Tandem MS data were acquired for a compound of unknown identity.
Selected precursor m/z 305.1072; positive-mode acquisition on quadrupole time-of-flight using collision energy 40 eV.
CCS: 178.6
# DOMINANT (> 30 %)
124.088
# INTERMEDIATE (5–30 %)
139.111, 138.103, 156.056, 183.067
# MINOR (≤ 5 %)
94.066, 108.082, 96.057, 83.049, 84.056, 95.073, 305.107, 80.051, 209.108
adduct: [M+H]+
neutral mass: 304.0994
precursor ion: C14H17N4O2S+
fragments: 138.103 C7H12N3+; 124.088 C6H10N3+
formula: C14H16N4O2S
rdbe: 9
groups: aniline nitrogen, nitrile, sulfonamide, benzene ring, pyrazole
smiles: CC(C)(C)c1cc(NS(=O)(=O)c2ccc(C#N)cc2)[nH]n1
name: N-(3-tert-butyl-1H-pyrazol-5-yl)-4-cyanobenzene-1-sulfonamide
